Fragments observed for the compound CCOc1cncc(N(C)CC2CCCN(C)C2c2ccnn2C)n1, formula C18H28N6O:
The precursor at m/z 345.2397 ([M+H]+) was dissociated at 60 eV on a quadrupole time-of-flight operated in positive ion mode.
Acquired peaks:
- S (above 30% of base peak): 138.0668 [C6H8N3O+], 166.0983 [C8H12N3O+]
- M (5-30%): 110.0973 [C7H12N+], 95.0251 [C4H3N2O+], 95.0614 [C5H7N2+], 110.0719 [C5H8N3+], 176.0828 [C9H10N3O+]
- W (below 5%): 162.0668 [C8H8N3O+], 83.0613 [C4H7N2+], 204.1133 [C11H14N3O+], 97.0407 [C4H5N2O+], 134.0719 [C7H8N3+]
